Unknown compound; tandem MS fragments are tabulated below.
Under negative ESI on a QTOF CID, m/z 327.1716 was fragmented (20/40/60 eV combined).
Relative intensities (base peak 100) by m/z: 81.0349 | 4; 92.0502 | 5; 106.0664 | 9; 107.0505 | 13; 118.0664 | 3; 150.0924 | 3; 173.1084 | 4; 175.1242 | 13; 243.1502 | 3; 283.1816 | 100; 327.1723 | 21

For [M-H]- the neutral molecule weighs 327.1716 + 1.0073 = 328.1789.
37 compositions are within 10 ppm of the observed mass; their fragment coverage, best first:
C19H24N2O3 +0.6 ppm, 100%
C10H26FN6O3P +0.2 ppm, 80%
C9H22F2N8O3 +1.8 ppm, 80%
C11H26ClFN6O2 -0.3 ppm, 66%
C11H28N4O5S +2.5 ppm, 66%
The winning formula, C19H24N2O3, shows a +0.6 ppm deviation and RDBE 9.
Explaining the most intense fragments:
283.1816 C18H23N2O-, loss of carbon dioxide (CO2)
175.1242 C11H15N2-, loss of C8H8O3
107.0505 C7H7O-, loss of C12H16N2O2
106.0664 C7H8N-, loss of C12H15NO3
92.0502 C6H6N-, loss of C13H17NO3
Structural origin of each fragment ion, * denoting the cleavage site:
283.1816 *c1oc(C(C)N2CCN(c3ccccc3)C(C)C2)cc1C
175.1242 *N1CCN(c2ccccc2)C(C)C1
107.0505 *c1oc(C(*)C)cc1C
106.0664 *CN(*)c1ccccc1
Pretty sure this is Cc1cc(C(C)N2CCN(c3ccccc3)C(C)C2)oc1C(=O)O - formula checks out as C19H24N2O3.
Without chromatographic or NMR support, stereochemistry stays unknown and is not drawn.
